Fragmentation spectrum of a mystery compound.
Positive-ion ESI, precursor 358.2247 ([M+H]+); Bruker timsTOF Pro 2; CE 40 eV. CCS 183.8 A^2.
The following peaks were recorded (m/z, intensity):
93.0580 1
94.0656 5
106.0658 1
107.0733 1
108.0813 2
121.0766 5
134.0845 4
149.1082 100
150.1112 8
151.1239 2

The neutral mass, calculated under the [M+H]+ assumption, is 358.2247 - 1.0073 = 357.2174 Da.
Elemental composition C19H27N5O2 (+2.7 ppm, RDBE 9), picked from 29 formulas within 10 ppm.
Taking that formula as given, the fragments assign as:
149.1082 C9H13N2+, loss of C10H15N3O2
134.0845 C8H10N2+, loss of C11H18N3O2
121.0766 C7H9N2+, loss of C12H19N3O2
94.0656 C6H8N+, loss of C13H20N4O2
Fragment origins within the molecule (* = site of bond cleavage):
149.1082 *Cc1ccc(N(C)CC)nc1
134.0845 *c1ccc(N(C)CC)nc1
These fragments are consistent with 1-({6-[ethyl(methyl)amino]pyridin-3-yl}methyl)-N-(5-methyl-1,2-oxazol-3-yl)piperidine-4-carboxamide, C19H27N5O2 (CCN(C)c1ccc(CN2CCC(C(=O)Nc3cc(C)on3)CC2)cn1).
